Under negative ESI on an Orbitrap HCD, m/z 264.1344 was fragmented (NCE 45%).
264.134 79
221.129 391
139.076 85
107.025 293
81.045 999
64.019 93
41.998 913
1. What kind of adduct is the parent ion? [M-H]-
2. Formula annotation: C13H19N3O3
3. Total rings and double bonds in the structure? 6
4. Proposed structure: CCC1CC(C(=O)Nc2c[nH]c(C(N)=O)c2)CCO1
